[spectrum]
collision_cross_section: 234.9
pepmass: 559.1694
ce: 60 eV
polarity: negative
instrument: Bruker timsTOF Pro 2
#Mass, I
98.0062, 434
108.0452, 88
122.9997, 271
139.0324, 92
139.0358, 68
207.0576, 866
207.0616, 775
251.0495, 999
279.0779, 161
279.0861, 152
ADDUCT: [2M-H]-
NEUTRAL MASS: 280.0882
FORMULA: C13H16N2O3S
NAME: 2-{[1-(4-methyl-1,3-thiazol-2-yl)cyclobutyl]carbamoyl}cyclopropane-1-carboxylic acid
SMILES: c1(C)csc(C2(NC(=O)C3CC3C(=O)O)CCC2)n1
